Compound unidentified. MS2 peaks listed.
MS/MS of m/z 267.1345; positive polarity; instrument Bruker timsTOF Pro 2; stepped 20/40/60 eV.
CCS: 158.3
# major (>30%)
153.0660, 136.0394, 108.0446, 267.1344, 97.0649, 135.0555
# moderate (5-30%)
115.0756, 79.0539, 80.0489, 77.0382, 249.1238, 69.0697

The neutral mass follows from [M+H]+ as 267.1345 - 1.0073 = 266.1272 Da.
Candidate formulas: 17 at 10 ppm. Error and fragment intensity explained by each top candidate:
C13H18N2O4 +2.1 ppm, 90%
C10H19FN2O5 -2.2 ppm, 17%
C11H23O5P -4.1 ppm, 17%
C11H15FN6O -7.2 ppm, 48%
C13H18N2O4 is favoured by the fragmentation data (+2.1 ppm; RDBE 6).
Explaining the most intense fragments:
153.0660 C7H9N2O2+, loss of C6H10O2
136.0394 C7H6NO2+, loss of C6H13NO2
135.0555 C7H7N2O+, loss of C6H12O3
115.0756 C6H11O2+, loss of C7H8N2O2
108.0446 C6H6NO+, loss of C7H13NO3
97.0649 C6H9O+, loss of C7H10N2O3
80.0489 C5H6N+, loss of C8H13NO4
79.0539 C6H7+, loss of C7H12N2O4
77.0382 C6H5+, loss of C7H14N2O4
Annotated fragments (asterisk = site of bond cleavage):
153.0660 *NC(=O)c1ncc(C)cc1O
136.0394 *C(=O)c1ncc(C)cc1O
135.0555 *NC(=O)c1ncc(C)cc1*
115.0756 *C1(CCO)CCOC1
The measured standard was 3-hydroxy-N-[3-(2-hydroxyethyl)oxolan-3-yl]-5-methylpyridine-2-carboxamide (C13H18N2O4), SMILES Cc1cnc(C(=O)NC2(CCO)CCOC2)c(O)c1.
